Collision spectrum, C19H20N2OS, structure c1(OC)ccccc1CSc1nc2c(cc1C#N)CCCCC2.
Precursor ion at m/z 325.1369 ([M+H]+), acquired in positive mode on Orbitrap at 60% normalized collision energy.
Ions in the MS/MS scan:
Intense (above 30% of base peak) at m/z 91.0538 [C7H7+],121.0644 [C8H9O+].
Moderate (5-30%) at m/z 95.0487 [C6H7O+].
Faint (below 5%) at m/z 65.0382 [C5H5+],105.0443,106.0408 [C7H6O+].
